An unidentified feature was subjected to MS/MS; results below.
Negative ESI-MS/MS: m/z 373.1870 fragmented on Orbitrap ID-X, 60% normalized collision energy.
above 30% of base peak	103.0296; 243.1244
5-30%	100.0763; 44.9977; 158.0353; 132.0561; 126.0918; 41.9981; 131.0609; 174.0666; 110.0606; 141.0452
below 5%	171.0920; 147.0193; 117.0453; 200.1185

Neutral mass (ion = [M+HCOO]-): 373.1870 - 44.9982 = 328.1888 Da.
formula_candidates=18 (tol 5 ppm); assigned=C18H24N4O2; error=-3.4 ppm; rdbe=9
Explained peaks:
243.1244 C13H15N4O-, loss of C6H10O3
174.0666 C9H8N3O-, loss of C10H17NO3
158.0353 C8H4N3O-, loss of C11H21NO3
132.0561 C7H6N3-, loss of C12H19NO4
131.0609 C8H7N2-, loss of C11H18N2O4
126.0918 C7H12NO-, loss of C12H13N3O3
103.0296 C6H3N2-, loss of C13H22N2O4
100.0763 C5H10NO-, loss of C14H15N3O3
41.9981 CNO-, loss of C18H25N3O3; cyanate
Output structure CCC(C)C(=O)N1CCCC(C(=O)NCc2ccnc(C#N)c2)C1, formula C18H24N4O2.
